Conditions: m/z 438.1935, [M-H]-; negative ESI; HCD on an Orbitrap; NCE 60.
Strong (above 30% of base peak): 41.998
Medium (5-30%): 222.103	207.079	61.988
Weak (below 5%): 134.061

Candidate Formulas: C26H25N5O2 (-0.1 ppm), C18H29N7O4S (+1.4 ppm), C16H31F2N7OS2 (+1.9 ppm), C15H33ClF3N5O2S (+2.8 ppm), C20H30ClN5O4 (+4.9 ppm); 64 CHNOPSFCl formulas within 5 ppm
Formula: C26H25N5O2
Fragments: 222.103 C14H12N3-, 207.079 C13H9N3-, 41.998 CNO-
Groups: amide; benzene ring; pyridine; pyrazole
Smiles: CC(=O)N1CCC(NC(=O)c2cc(-c3ccccc3)nc3c2c(C)nn3C)c2ccccc21
